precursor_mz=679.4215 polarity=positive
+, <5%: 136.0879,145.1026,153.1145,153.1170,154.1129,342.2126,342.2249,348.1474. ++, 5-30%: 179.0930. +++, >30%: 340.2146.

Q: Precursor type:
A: [2M+H]+
Q: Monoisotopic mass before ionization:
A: 339.2059
Q: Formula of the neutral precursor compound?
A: C19H25N5O
Q: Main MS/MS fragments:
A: 340.2146 C19H26N5O+; 179.0930 C8H11N4O+
Q: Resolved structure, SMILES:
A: Cc1nc2n(n1)CC(NC(=O)NCC1(C)Cc3ccccc3C1)CC2
Q: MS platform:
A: Bruker timsTOF Pro 2
Q: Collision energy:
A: stepped 20/40/60 eV
Q: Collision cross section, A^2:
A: 252.7
